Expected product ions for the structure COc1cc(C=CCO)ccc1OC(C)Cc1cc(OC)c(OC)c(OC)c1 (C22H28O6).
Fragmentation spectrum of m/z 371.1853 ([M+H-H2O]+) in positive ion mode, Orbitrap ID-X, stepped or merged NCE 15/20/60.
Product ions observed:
mz	RelativeIntensity
103.054	0.05
151.076	0.04
163.076	0.07
178.099	0.07
179.071	0.06
181.086	0.08
194.094	0.05
209.117	1.00
